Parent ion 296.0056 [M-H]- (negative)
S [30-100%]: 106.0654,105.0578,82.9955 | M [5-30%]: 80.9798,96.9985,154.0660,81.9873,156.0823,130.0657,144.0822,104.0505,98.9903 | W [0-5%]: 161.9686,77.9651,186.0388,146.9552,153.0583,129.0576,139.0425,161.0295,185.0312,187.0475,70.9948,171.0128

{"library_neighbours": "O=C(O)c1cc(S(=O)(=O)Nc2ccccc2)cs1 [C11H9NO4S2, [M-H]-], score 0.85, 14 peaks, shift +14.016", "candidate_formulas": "C12H11NO4S2 (-0.2 ppm), C7H3F4N5O4 (+2.6 ppm), C13H4FN5OS (+2.8 ppm), C7H7Cl2F2N7 (+7.0 ppm), C10H8N3O6P (-7.4 ppm); 54 CHNOPSFCl formulas within 10 ppm", "formula": "C12H11NO4S2", "groups": "carboxylic acid; aniline nitrogen; sulfonamide; benzene ring; thiophene", "smiles": "Cc1cccc(NS(=O)(=O)c2ccsc2)c1C(=O)O", "instrument": "Bruker timsTOF Pro 2", "collision_energy": "60 eV", "ccs": "167.4"}
